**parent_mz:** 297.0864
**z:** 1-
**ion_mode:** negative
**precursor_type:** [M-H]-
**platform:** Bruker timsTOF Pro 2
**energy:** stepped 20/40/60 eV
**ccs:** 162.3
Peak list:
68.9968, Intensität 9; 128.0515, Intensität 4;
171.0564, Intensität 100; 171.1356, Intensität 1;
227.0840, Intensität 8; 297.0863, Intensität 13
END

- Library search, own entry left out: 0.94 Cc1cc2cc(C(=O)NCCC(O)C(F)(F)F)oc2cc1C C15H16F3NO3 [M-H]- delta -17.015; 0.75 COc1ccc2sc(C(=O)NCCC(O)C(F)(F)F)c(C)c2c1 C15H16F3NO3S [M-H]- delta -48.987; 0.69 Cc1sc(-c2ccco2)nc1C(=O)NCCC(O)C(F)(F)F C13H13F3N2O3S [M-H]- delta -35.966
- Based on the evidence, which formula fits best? C14H13F3N2O2
- Fragment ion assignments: 227.0840 C13H11N2O2-, 171.0564 C10H7N2O-, 68.9968 CF3-
- Inferred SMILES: c1cccc2nccc(C(=O)NCCC(O)C(F)(F)F)c12
